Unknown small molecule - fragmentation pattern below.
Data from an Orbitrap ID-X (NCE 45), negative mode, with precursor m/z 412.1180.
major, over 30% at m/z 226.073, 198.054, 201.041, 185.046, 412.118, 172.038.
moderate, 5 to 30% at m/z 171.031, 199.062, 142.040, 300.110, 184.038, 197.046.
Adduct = [M-H]-
Neutral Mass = 413.1255
Precursor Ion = C20H19ClN5O3-
Fragments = 226.073 C11H8N5O-, 201.041 C9H5N4O2-, 185.046 C9H5N4O-
Formula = C20H20ClN5O3
Rdbe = 13
Groups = tertiary amine; aniline nitrogen; nitro; benzene ring; piperazine; pyrimidine; aryl chloride
Smiles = c1ccc(C(C)N2CCN(c3cc4nc[nH]c(=O)c4cc3[N+](=O)[O-])CC2)c(Cl)c1
